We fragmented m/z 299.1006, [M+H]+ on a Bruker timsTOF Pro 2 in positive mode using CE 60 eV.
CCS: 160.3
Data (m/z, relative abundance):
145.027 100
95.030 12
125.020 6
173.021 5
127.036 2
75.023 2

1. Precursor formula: C14H14F3N2O2+
2. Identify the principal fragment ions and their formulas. 173.021 C8H4F3O+, 145.027 C7H4F3+, 125.020 C7H3F2+
3. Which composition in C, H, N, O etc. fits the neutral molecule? C14H13F3N2O2
4. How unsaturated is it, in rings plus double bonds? 8
5. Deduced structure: C(=O)(c1ccccc1C(F)(F)F)N(C)c1c(C)noc1C
